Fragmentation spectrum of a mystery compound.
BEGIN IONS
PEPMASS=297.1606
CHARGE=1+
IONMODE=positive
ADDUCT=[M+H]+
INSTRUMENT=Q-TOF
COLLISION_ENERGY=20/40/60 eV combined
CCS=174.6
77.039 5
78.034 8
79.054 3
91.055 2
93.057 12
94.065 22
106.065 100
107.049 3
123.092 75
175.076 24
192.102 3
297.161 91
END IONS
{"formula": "C18H20N2O2", "smiles": "O=C(NCCc1cccnc1)c1ccc2c(c1O)CCCC2", "name": "1-hydroxy-N-[2-(pyridin-3-yl)ethyl]-5,6,7,8-tetrahydronaphthalene-2-carboxamide"}
